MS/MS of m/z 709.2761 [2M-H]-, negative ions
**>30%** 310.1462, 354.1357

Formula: C20H21NO5
Rdbe: 11
Name: 2-{4-[4-(benzyloxy)benzoyl]morpholin-3-yl}acetic acid
Smiles: O=C(O)CC1COCCN1C(=O)c1ccc(OCc2ccccc2)cc1
Instrument: Bruker timsTOF Pro 2
Collision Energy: 40 eV
Ccs: 257.4
